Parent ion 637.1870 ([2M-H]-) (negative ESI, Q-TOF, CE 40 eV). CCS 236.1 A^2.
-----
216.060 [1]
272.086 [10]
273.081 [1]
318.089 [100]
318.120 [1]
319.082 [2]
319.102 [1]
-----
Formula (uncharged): C15H14FN3O4
Ion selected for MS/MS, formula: C30H27F2N6O8-
